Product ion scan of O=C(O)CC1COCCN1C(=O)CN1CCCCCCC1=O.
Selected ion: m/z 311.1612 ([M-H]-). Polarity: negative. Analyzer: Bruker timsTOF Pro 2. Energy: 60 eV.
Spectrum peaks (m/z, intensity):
big peaks (above 30% of base peak): [183.012,144.068 [C6H10NO3-]]
mid-size peaks (5-30%): [197.028,119.049]
small peaks (below 5%): [184.002,30.045,133.023,247.018,221.156]
Collision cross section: 197.7
